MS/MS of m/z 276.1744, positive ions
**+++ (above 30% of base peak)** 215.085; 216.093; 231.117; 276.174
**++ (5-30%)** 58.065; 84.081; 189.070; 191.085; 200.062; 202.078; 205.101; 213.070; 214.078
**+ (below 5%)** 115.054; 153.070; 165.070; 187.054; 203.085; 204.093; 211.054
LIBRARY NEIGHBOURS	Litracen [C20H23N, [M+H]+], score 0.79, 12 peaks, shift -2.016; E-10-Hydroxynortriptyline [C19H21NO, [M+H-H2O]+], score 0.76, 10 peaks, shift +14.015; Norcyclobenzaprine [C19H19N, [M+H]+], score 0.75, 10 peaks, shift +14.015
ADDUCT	[M+H]+
FORMULA	C20H21N
FRAGMENTS	231.117 C18H15+; 216.093 C17H12+; 215.085 C17H11+; 205.101 C16H13+; 189.070 C15H9+
NEUTRAL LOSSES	C2H7N (dimethylamine or ethylamine) to 231.117
CLASS	Dibenzocycloheptenes
SMILES	CN(C)CCC=C1c2ccccc2C=Cc2ccccc21
NAME	cyclobenzaprine
INSTRUMENT	Orbitrap ID-X, MSn scans merged into one pseudo-MS2
COLLISION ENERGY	NCE 20/30/40/60 merged
